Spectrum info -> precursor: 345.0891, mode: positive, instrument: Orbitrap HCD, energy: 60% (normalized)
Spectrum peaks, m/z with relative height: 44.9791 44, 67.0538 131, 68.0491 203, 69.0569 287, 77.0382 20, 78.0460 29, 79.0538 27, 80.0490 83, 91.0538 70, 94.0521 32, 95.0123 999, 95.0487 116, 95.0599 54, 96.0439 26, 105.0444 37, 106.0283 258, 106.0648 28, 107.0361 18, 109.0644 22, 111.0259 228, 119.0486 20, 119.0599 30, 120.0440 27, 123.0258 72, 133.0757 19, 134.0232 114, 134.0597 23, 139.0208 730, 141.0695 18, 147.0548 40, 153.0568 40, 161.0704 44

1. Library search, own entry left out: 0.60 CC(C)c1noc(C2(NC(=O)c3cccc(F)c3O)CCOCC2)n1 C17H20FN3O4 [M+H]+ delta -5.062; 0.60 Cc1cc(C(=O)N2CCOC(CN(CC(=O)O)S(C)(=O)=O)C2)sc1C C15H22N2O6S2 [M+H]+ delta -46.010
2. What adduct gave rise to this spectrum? [M+H]+
3. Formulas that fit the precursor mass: C11H18ClF5O4 (+1.3 ppm), C17H13FN2O5 (+2.8 ppm), C17H16N2O4S (-3.6 ppm), C20H18ClFS (+4.8 ppm); 51 CHNOPSFCl formulas within 5 ppm
4. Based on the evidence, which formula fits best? C17H16N2O4S
5. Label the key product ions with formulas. 139.0208 C7H7OS+, 111.0259 C6H7S+, 106.0283 C6H4NO+
6. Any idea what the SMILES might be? c1(C)ccc(S(=O)(=O)c2nc(-c3ccco3)oc2NC2CC2)cc1
